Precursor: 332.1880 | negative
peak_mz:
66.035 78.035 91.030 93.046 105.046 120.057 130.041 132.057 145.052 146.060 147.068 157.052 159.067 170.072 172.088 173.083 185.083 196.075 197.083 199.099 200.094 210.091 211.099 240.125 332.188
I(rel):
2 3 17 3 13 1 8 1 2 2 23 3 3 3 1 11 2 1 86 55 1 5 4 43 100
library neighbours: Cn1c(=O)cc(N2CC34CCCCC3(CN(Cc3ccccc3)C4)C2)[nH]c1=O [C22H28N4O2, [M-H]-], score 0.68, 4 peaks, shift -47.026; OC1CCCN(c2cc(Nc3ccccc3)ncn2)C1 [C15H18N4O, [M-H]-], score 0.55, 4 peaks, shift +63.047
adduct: [M-H]-
neutral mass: 333.1953
formula: C20H23N5
fragments: 240.125 C13H14N5-; 199.099 C11H11N4-; 197.083 C11H9N4-; 173.083 C9H9N4-; 147.068 C7H7N4-
smiles: Cc1cc2ncnc(N3CC4CN(Cc5ccccc5)CC4C3)c2[nH]1
instrument: Orbitrap ID-X, MSn scans merged into one pseudo-MS2
collision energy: merged NCE 20/40/60
